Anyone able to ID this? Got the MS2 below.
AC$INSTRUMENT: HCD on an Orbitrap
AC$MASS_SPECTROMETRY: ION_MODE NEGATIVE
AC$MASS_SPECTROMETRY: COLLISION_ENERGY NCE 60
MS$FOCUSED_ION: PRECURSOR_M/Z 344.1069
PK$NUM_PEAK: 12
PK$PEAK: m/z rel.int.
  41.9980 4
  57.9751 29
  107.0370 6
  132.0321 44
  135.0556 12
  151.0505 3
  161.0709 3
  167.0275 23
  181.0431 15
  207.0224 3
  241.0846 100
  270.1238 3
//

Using [M-H]-, the arithmetic 344.1069 + 1.0073 gives 345.1142 Da for M.
37 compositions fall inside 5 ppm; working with C17H19N3O3S (-1.6 ppm; RDBE 10).
Fragment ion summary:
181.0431 C8H9N2OS-, loss of C9H9NO2
167.0275 C7H7N2OS-, loss of C10H11NO2
135.0556 C7H7N2O-, loss of C10H11NO2S
107.0370 C6H5NO-, loss of C11H13N2O2S
57.9751 CNS-, loss of C16H18N2O3
Candidate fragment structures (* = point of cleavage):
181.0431 *CSc1nc(=O)c2c([nH]1)CCC2
167.0275 *Sc1nc(=O)c2c([nH]1)CCC2
135.0556 *c1nc(=O)c2c([nH]1)CCC2
107.0370 *Nc1ccc(O*)cc1
The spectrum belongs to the C17H19N3O3S compound CCOc1ccc(NC(=O)CSc2nc(=O)c3c([nH]2)CCC3)cc1.
